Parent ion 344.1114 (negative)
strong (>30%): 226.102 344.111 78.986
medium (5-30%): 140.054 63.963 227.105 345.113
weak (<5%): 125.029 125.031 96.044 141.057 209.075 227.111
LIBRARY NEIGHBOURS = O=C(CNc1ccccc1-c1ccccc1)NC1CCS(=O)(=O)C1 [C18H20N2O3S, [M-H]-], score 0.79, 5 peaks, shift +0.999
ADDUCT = [M-H]-
CANDIDATE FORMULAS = C10H20FN3O9 (+0.9 ppm), C14H23N3O3S2 (+1.7 ppm), C14H16ClN9 (-8.8 ppm); 69 CHNOPSFCl formulas within 10 ppm
FORMULA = C14H23N3O3S2
RDBE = 5
SMILES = CC(NC(=O)NC1CCS(=O)(=O)C1)c1nc(C(C)(C)C)cs1
NAME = 1-[1-(4-tert-butyl-1,3-thiazol-2-yl)ethyl]-3-(1,1-dioxo-1lambda6-thiolan-3-yl)urea
INSTRUMENT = Bruker timsTOF Pro 2
COLLISION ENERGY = 20/40/60 eV combined
CCS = 190.3
